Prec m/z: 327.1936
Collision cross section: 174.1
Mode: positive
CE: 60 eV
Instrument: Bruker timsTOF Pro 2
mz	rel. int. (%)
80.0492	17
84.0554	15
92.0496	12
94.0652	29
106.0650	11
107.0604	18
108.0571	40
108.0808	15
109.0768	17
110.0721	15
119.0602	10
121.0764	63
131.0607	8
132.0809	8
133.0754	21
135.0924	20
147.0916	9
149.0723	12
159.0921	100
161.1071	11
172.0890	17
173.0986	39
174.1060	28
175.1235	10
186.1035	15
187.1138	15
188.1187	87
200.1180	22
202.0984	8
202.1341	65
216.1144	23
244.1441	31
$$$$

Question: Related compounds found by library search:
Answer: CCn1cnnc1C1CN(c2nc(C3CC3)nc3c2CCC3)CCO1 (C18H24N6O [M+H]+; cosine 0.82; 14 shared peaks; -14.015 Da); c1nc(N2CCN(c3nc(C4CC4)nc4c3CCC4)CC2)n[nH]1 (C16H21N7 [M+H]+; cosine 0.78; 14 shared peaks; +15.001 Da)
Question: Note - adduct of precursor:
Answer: [M+H]+
Question: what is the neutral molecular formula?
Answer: C17H22N6O
Question: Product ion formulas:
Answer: 202.1341 C12H16N3+; 188.1187 C11H14N3+; 159.0921 C10H11N2+
Question: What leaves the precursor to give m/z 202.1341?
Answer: C5H7N3O
Question: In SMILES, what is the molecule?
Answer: c12c(nc(C3CC3)nc1N1CCOC(c3nncn3C)C1)CCC2
